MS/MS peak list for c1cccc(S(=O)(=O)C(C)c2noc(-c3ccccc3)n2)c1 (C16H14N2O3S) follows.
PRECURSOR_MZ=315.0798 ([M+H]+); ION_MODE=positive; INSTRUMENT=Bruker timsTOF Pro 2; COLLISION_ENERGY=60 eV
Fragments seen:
tall (above 30% of base peak)	77.039, 105.034
medium (5-30%)	97.011, 104.050, 125.006
short (below 5%)	79.055, 173.072
